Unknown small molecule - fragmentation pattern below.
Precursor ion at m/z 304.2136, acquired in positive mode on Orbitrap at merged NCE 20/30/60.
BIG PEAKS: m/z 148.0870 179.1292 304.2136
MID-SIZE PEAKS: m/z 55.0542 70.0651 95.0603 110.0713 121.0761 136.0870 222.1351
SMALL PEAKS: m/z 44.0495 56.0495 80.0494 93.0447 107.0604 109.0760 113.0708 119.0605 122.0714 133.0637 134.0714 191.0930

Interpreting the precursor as [M+H]+ gives M = 304.2136 - 1.0073, i.e. 303.2063 Da.
Accurate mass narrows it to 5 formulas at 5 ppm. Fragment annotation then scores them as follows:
C16H25N5O +1.4 ppm, 100%
C13H26FN5O2 -2.4 ppm, 15%
C14H30N3O2P -4.1 ppm, 15%
The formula C16H25N5O best accounts for the observed fragments, at +1.4 ppm and RDBE 7.
Interpretation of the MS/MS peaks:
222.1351 C10H16N5O+, loss of C6H10
179.1292 C9H15N4+, loss of C7H11NO
148.0870 C8H10N3+, loss of C8H16N2O
136.0870 C7H10N3+, loss of C9H16N2O
121.0761 C7H9N2+, loss of C9H17N3O
110.0713 C5H8N3+, loss of C11H18N2O
95.0603 C5H7N2+, loss of C11H19N3O
70.0651 C4H8N+, loss of C12H18N4O
55.0542 C4H7+, loss of C12H19N5O
Structural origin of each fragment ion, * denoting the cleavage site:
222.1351 *NC(=O)N(C)C1CN(c2ccc(C)nn2)C1
179.1292 *N(C)C1CN(c2ccc(C)nn2)C1
148.0870 *C1CN(c2ccc(C)nn2)C1
136.0870 *CN(C*)c1ccc(C)nn1
The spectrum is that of 1-cyclohexyl-3-methyl-3-[1-(6-methylpyridazin-3-yl)azetidin-3-yl]urea, C16H25N5O, SMILES Cc1ccc(N2CC(N(C)C(=O)NC3CCCCC3)C2)nn1.
